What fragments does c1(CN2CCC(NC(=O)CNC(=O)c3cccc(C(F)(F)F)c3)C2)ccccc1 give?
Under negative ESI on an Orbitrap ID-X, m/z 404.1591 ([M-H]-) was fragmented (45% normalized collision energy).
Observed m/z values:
|mass|RA [%]|label|
|---:|---:|---:|
|41.9980|28|CNO-|
|99.0195|4|C3H3N2O2-|
|145.0262|94|C7H4F3-|
|156.0318|9|C9H4N2O-|
|162.0351|79||
|182.0413|37||
|184.0370|27|C9H5F3N-|
|185.0345|4||
|189.0159|10||
|200.0320|5||
|202.0475|63||
|228.0268|44||
|230.1288|40|C13H16N3O-|
|258.1236|100|C14H16N3O2-|
|404.1584|14|C21H21F3N3O2-|
